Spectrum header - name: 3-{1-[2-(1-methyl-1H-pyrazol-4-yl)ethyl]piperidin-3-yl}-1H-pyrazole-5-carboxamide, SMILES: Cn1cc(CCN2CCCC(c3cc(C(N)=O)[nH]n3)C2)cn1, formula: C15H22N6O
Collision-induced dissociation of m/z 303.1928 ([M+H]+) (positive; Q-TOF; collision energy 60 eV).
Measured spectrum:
67.042 (7)
68.050 (10)
80.049 (5)
82.065 (16)
83.060 (13)
94.052 (4)
97.089 (6)
109.076 (100)
